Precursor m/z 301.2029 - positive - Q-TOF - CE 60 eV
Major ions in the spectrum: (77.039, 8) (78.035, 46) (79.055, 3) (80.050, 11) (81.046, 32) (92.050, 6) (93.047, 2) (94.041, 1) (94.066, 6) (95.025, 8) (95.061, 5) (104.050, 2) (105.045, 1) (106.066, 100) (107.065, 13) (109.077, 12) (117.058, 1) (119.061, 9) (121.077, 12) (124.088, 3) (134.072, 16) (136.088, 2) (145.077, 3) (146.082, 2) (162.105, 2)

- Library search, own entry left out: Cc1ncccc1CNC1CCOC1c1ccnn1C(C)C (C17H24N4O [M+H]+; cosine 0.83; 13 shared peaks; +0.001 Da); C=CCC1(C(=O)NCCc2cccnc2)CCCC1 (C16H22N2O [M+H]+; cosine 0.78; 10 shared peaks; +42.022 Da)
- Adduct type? [M+H]+
- Formula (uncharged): C17H24N4O
- Write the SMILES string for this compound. CC(NC1CCOC1c1ccnn1C(C)C)c1ccccn1
